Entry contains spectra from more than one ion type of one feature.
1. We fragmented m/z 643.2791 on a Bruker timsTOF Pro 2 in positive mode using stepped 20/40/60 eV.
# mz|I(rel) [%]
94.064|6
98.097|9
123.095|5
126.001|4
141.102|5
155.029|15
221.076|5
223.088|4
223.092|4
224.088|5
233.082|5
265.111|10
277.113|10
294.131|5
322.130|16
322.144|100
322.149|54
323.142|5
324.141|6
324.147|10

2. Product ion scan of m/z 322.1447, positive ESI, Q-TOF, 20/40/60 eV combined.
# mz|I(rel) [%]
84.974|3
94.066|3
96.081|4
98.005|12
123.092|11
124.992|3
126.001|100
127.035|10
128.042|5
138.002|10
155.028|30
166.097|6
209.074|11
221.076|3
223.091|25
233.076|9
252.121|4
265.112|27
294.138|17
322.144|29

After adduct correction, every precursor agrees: 321.1359 from 643.2791 as [2M+H]+; 321.1374 from 322.1447 as [M+H]+.
Question: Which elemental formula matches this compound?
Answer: C13H19N7OS
Question: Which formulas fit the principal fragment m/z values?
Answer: from the [M+H]+ precursor, 223.091 C11H15N2OS+; 209.074 C10H13N2OS+; 155.028 C6H7N2OS+; 126.001 C5H4NOS+; 98.005 C4H4NS+
Question: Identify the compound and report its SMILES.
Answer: NCCc1nc(C(=O)N2CCCC(Cc3nnn[nH]3)C2)cs1
Question: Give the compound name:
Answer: 2-(4-{3-[(1H-1,2,3,4-tetrazol-5-yl)methyl]piperidine-1-carbonyl}-1,3-thiazol-2-yl)ethan-1-amine
